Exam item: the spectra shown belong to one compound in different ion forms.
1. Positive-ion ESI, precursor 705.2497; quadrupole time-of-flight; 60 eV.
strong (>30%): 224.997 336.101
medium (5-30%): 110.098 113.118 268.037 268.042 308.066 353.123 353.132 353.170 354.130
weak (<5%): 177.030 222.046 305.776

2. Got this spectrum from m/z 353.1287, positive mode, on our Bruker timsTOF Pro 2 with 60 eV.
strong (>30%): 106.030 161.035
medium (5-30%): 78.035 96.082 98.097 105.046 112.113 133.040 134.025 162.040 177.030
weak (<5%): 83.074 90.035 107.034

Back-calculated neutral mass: 352.1212 from 705.2497 as [2M+H]+; 352.1214 from 353.1287 as [M+H]+.
Formula: C15H20N4O4S
Fragments: from the [2M+H]+ precursor, 336.101 C15H18N3O4S+, 113.118 C7H15N+, 110.098 C7H12N+
Smiles: CC1CCCN(S(=O)(=O)c2ccc3[nH]c(=O)[nH]c(=O)c3c2)C1CN
